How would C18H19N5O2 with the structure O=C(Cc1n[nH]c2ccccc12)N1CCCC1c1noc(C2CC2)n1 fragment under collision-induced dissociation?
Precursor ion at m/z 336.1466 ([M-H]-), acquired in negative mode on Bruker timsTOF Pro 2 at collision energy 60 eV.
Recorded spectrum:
109.041 100
131.062 41
101.040 27
117.045 5
102.035 4
130.053 4
180.067 3
224.061 2
157.043 2
